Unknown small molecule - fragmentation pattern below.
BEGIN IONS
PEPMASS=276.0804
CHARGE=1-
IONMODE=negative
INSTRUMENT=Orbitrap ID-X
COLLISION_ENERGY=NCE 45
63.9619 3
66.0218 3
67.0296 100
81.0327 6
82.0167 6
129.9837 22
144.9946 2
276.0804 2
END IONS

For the [M-H]- case the neutral comes to 276.0804 + 1.0073 = 277.0877 Da.
14 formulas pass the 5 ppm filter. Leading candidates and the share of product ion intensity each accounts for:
C8H16ClN7S +0.1 ppm, 81%
C10H13F2N3O4 +1.0 ppm, 81%
C8H15F4N3OS +1.7 ppm, 81%
C13H15N3O2S -3.0 ppm, 100%
C13H15N3O2S accounts for m/z 129.9837 as C3H2N2O2S-, something the runner-up C8H16ClN7S cannot do.
The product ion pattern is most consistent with C13H15N3O2S (mass error -3.0 ppm, RDBE 8).
Assigned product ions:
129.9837 C3H2N2O2S-, loss of C10H12N
67.0296 C3H3N2-, loss of C10H11NO2S
66.0218 C3H2N2-, loss of C10H12NO2S
These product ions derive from O=S(=O)(NC1CCCc2ccccc21)c1cn[nH]c1, molecular formula C13H15N3O2S.
